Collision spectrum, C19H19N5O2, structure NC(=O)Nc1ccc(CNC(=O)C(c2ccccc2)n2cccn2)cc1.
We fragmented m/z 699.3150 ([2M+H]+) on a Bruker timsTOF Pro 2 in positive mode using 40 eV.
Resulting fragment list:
[106.0659, 17%] [C7H8N+] [149.0710, 100%] [C8H9N2O+] [202.0966, 44%] [C11H12N3O+] [253.0969, 4%] [350.1617, 16%] [C19H20N5O2+]
CCS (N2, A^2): 255.0
